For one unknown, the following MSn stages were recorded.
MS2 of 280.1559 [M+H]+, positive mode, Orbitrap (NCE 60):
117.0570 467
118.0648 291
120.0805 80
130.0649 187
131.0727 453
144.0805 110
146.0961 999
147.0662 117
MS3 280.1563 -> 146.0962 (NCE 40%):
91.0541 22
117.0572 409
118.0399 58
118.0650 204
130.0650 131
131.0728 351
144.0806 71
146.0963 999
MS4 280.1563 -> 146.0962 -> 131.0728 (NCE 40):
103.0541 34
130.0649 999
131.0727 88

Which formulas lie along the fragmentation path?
C16H18N5+ -(C6H6N4)-> C10H12N+ -(CH3)-> C9H9N+
Question: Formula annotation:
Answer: C16H17N5
Question: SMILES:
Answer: c1ccc(C2CCN(c3ncnc4[nH]ccc34)CC2)nc1
